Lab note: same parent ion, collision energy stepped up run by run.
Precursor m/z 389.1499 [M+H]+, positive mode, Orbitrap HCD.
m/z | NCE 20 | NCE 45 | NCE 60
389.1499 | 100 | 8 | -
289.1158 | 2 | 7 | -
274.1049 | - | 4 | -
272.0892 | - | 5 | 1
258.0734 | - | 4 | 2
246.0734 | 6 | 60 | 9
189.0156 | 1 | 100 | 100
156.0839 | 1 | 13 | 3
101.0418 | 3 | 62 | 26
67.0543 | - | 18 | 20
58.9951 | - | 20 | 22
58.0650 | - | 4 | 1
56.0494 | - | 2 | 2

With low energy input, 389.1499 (C18H24F3N2O2S+) is the prominent product ion; with high energy input, 189.0156 (C8H4F3O2+) is.
Identify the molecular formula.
C18H23F3N2O2S
What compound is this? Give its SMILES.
O=C(c1ccc(OC(F)(F)F)cc1)N1CCCN(C2CCSCC2)CC1
